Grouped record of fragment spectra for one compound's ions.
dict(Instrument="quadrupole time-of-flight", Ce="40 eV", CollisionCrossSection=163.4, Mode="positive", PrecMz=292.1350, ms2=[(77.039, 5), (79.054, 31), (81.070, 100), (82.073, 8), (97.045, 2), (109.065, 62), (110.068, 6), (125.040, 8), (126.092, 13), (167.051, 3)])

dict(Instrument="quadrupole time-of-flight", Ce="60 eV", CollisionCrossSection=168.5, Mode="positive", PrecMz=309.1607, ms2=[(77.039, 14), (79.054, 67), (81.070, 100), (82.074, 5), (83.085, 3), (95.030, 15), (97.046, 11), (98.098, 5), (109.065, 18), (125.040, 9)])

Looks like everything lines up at 308.1543 from 292.1350 as [M+H-NH3]+, 308.1534 from 309.1607 as [M+H]+ neutral.
Deduce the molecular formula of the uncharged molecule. C16H21FN2O3
Label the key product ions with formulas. from the [M+H-NH3]+ precursor, 126.092 C7H12NO+; 125.040 C7H6FO+; 109.065 C7H9O+; 81.070 C6H9+; 79.054 C6H7+
Propose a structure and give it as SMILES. NC(=O)C1CCCCC1NC(=O)CCOc1ccccc1F
